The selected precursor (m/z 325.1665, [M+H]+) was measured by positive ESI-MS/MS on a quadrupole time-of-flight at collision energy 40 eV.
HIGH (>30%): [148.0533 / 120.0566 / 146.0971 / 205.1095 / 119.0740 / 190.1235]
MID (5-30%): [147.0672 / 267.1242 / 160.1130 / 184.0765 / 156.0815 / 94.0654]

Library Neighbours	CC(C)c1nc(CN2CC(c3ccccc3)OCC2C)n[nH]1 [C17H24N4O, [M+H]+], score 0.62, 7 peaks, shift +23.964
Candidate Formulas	C15H29FO2S2 (-0.2 ppm), C18H20N4O2 (+1.8 ppm), C14H25FO7 (+2.4 ppm), C15H24ClF3N2 (+3.7 ppm), C16H19F3N4 (+9.4 ppm); 33 CHNOPSFCl formulas within 10 ppm
Formula	C18H20N4O2
Precursor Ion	C18H21N4O2+
Fragments	205.1095 C10H13N4O+, 146.0971 C10H12N+, 120.0566 C6H6N3+
Smiles	CC1COC(c2ccccc2)CN1Cc1cc(=O)n2nccc2[nH]1
